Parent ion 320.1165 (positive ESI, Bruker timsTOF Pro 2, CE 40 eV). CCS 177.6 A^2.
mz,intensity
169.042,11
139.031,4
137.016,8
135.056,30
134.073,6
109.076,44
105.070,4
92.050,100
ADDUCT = [M+H]+
NEUTRAL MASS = 319.1088
PRECURSOR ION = C16H19ClN3O2+
FRAGMENTS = 169.042 C9H10ClO+; 139.031 C8H8Cl+; 137.016 C8H6Cl+; 135.056 C7H7N2O+; 109.076 C6H9N2+; 105.070 C8H9+; 92.050 C6H6N+
FORMULA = C16H18ClN3O2
RDBE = 9
GROUPS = methoxy; urea; benzene ring; pyridine; aryl chloride
SMILES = COCC(NC(=O)NCc1ccccn1)c1ccc(Cl)cc1
NAME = 1-[1-(4-chlorophenyl)-2-methoxyethyl]-3-[(pyridin-2-yl)methyl]urea
